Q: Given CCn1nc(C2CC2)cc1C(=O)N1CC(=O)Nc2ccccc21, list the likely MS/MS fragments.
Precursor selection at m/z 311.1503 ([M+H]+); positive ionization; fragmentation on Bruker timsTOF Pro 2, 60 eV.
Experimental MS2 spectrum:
77.039 | 89 "C6H5+"
79.055 | 4 "C6H7+"
80.050 | 11 "C5H6N+"
92.051 | 15 "C6H6N+"
119.061 | 73 "C7H7N2+"
135.056 | 100 "C7H7N2O+"
147.056 | 16 "C8H7N2O+"
163.087 | 5 "C9H11N2O+"
CCS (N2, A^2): 175.3
